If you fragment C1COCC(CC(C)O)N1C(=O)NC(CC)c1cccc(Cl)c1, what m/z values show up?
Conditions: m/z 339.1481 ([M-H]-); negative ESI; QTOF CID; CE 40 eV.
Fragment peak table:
82.0665  100 "C5H8N-", 100.0766  34 "C5H10NO-", 70.0654  18 "C4H8N-", 124.0768  9 "C7H10NO-", 144.1023  8 "C7H14NO2-", 83.0499  6 "C5H7O-", 194.0385  3 "C10H9ClNO-"
